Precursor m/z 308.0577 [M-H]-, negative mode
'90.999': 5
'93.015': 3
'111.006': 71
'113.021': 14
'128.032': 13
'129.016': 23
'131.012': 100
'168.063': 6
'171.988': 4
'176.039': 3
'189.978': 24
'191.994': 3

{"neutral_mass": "309.0646", "formula": "C12H14F3NO3S", "fragments": "189.978 C6H2F2NO2S-; 131.012 C6H2F3-; 113.021 C6H3F2-; 111.006 C6HF2-; 90.999 C6F-", "smiles": "O=S(=O)(NCC1CCCC1O)c1c(F)cc(F)cc1F", "instrument": "Bruker timsTOF Pro 2", "collision_energy": "40 eV", "ccs": "162.6"}
